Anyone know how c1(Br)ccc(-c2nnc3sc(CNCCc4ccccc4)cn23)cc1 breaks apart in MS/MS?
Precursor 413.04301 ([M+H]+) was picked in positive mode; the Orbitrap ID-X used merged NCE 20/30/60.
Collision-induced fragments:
44.97933(0.115) 58.99490(0.140) 83.99010(0.350) 99.00098(0.363) 111.00095(0.215) 279.95392(0.651)[C10H7BrN3S+] 291.95395(1.000)[C11H7BrN3S+] 413.04306(0.454)[C19H18BrN4S+]
